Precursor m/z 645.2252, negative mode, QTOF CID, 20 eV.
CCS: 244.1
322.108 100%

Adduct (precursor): [2M-H]-. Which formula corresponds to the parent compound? C19H17NO4. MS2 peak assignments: 322.108 C19H16NO4-.
